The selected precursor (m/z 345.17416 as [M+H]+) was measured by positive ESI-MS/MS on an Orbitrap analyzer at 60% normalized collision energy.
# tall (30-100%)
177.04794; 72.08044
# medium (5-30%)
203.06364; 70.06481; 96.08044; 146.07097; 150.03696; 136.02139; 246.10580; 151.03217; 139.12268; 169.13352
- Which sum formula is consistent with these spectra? C18H24N4OS
- Name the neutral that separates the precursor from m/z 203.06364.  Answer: C7H14N2O
- Which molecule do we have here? 3-[4-(1,3-benzothiazol-2-yl)piperazin-1-yl]-1-(propan-2-yl)pyrrolidin-2-one
- Enter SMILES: CC(C)N1CCC(N2CCN(c3nc4ccccc4s3)CC2)C1=O
